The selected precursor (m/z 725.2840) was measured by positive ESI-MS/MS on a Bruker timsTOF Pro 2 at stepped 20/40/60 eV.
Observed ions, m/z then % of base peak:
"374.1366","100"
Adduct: [2M+Na]+
Formula: C21H21NO4
Fragments: 374.1366 C21H21NNaO4+
